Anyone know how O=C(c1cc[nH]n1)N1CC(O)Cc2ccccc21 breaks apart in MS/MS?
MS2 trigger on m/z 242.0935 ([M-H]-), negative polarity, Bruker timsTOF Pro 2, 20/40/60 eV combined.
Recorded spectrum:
{"MZ": [67.0303, 67.0417, 111.0203, 116.0504, 128.0510, 130.0660, 130.0748, 145.0512, 214.0980, 224.0829, 242.0930],
 "height": [7, 8, 100, 19, 3, 21, 4, 2, 12, 25, 10],
 "ann": ["C3H3N2-", "", "", "C8H6N-", "C9H6N-", "C9H8N-", "", "C9H7NO-", "C12H12N3O-", "C13H10N3O-", "C13H12N3O2-"]}
